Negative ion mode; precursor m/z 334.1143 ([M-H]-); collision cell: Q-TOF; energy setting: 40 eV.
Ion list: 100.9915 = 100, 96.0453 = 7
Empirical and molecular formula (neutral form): C14H20ClF2N3O2. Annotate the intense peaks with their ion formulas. 100.9915 C3H2ClN2-, 96.0453 C5H6NO-. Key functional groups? amide; alcohol; pyrazole; aryl chloride. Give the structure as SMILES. C1(O)CC(Cn2cc(Cl)cn2)CC1NC(=O)CC(F)(F)CC.
